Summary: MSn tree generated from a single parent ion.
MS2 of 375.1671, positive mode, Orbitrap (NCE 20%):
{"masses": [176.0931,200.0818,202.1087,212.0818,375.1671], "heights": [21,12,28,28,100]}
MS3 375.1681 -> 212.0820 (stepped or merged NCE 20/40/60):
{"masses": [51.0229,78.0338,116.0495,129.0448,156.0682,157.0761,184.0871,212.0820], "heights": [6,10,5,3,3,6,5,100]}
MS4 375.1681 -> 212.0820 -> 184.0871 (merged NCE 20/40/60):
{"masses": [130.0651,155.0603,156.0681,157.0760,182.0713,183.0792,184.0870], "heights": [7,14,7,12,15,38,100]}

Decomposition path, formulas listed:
C19H19N8O+ -(C7H9N5)-> C12H10N3O+ -(CO)-> C11H10N3+
{"adduct": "[M+H]+", "formula": "C19H18N8O", "smiles": "Cc1nc2ncnn2c(N2CC(n3nc(-c4ccncc4)ccc3=O)C2)c1C"}
